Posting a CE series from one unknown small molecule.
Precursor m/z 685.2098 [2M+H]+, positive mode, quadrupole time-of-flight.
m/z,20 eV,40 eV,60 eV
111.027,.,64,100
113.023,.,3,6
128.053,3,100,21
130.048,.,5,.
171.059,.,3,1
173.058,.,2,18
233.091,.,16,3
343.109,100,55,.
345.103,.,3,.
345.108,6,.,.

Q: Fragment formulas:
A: 128.053 C6H10NS+, 111.027 C6H7S+
Q: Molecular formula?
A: C16H17F3N2OS
Q: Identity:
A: 3-[2-(thiophen-2-yl)ethyl]-1-{1-[3-(trifluoromethyl)phenyl]ethyl}urea
Q: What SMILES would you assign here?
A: CC(NC(=O)NCCc1cccs1)c1cccc(C(F)(F)F)c1
